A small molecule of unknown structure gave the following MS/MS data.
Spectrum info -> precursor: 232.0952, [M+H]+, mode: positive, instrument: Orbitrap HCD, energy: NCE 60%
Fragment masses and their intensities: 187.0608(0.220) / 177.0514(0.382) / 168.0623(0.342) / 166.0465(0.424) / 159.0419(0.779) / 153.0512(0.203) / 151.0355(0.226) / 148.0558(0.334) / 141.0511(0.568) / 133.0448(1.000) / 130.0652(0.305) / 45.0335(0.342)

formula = C11H12F3NO
name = Flumexadol
smiles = FC(F)(F)c1cccc(C2CNCCO2)c1
